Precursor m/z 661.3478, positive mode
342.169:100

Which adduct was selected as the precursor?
[2M+Na]+
Neutral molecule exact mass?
319.1784
Elemental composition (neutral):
C18H25NO4
MS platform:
Bruker timsTOF Pro 2
Collision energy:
60 eV
CCS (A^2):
258.6
